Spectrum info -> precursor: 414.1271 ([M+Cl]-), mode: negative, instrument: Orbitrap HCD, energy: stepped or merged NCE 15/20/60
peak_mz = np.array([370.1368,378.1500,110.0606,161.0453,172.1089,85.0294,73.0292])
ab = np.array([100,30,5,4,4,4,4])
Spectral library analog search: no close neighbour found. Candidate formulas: C17H23FN5O2P (+0.9 ppm), C26H21NO2 (+1.2 ppm), C14H25N3O9 (-3.6 ppm); 41 CHNOPSFCl formulas within 5 ppm. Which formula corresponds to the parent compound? C14H25N3O9. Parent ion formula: C14H25ClN3O9-. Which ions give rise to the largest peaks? 378.1500 C14H24N3O9-; 161.0453 C6H9O5-; 110.0606 C6H8NO-. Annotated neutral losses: ClH (hydrogen chloride) to 378.1500. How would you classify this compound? Carbohydrates and carbohydrate conjugates. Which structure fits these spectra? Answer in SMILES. CC1OC(OC2C(O)C(O)C(O)C(O)C2O)C(N)CC1N=C(N)C(=O)O. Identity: Kasuminl.
